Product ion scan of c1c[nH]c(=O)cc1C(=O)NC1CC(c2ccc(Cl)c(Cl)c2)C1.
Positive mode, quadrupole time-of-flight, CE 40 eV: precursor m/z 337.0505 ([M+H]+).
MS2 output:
92.0505(6)
94.0294(2) [C5H4NO+]
95.0374(7)
109.0534(2)
110.0608(17)
119.0614(11)
120.0451(8)
121.0412(4)
122.0256(2) [C6H4NO2+]
137.0718(100) [C7H9N2O+]
139.0511(4) [C6H7N2O2+]
165.0666(15) [C8H9N2O2+]
337.0508(3) [C16H15Cl2N2O2+]
CCS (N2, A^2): 261.8
